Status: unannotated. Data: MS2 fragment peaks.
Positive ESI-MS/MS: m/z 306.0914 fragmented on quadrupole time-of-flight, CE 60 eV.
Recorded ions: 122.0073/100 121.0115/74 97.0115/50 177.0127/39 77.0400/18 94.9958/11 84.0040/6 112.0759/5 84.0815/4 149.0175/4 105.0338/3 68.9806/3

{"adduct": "[M+H]+", "formula": "C14H15N3O3S", "smiles": "O=C(O)C1CCN(C(=O)c2cc(-c3cccs3)[nH]n2)CC1"}
